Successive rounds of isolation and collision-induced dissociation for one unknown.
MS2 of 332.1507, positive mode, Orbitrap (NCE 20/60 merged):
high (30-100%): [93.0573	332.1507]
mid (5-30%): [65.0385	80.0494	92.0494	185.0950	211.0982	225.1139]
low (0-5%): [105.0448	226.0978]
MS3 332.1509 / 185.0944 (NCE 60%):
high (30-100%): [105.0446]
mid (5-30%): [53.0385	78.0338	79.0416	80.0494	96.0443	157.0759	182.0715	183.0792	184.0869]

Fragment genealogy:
C19H18N5O+, minus C8H7N2O gives C11H11N3+
- Ion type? [M+H]+
- What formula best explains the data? C19H17N5O
- Give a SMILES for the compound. C(c1ccncc1)N1C(=O)CCc2c(C)nc(-c3cccnc3)nc21
- What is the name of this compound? 4-METHYL-2-(PYRIDIN-3-YL)-8-[(PYRIDIN-4-YL)METHYL]-5H,6H,7H,8H-PYRIDO[2,3-D]PYRIMIDIN-7-ONE
